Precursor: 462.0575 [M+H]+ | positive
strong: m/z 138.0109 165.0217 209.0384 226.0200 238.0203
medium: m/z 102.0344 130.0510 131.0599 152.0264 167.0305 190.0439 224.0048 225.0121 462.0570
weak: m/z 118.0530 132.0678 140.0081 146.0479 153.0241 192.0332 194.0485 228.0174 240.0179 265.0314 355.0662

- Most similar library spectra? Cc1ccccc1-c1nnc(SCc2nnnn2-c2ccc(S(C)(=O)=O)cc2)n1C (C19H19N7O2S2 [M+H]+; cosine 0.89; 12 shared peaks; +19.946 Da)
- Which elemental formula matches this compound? C18H16ClN7O2S2
- Neutral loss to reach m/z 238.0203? C8H8N4O2S
- Give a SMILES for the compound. Cn1c(SCc2nnnn2-c2ccc(S(C)(=O)=O)cc2)nnc1-c1ccccc1Cl
- Instrument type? Bruker timsTOF Pro 2
- Energy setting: stepped 20/40/60 eV
- CCS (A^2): 196.1
